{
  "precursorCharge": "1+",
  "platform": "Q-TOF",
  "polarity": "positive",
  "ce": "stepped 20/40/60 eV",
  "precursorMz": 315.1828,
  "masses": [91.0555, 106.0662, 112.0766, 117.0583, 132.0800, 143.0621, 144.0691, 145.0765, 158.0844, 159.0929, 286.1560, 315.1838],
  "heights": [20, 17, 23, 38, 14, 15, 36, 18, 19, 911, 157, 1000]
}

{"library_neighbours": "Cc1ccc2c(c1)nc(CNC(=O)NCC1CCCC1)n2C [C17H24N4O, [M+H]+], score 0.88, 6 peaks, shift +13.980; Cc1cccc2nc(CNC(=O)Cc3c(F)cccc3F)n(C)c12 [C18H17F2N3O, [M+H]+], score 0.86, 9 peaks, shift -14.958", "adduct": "[M+H]+", "candidate_formulas": "C14H23FN4O3 (+0.3 ppm), C15H27N2O3P (-1.3 ppm), C11H24F2N4O4 (-3.3 ppm), C17H22N4O2 (+4.0 ppm), C16H26O6 (+8.2 ppm); 26 CHNOPSFCl formulas within 10 ppm", "formula": "C17H22N4O2", "fragments": "286.1560 C16H20N3O2+, 159.0929 C10H11N2+, 144.0691 C9H8N2+", "smiles": "Cc1ccc2c(c1)nc(CNC(=O)C1(C)CCC(=O)NC1)n2C"}
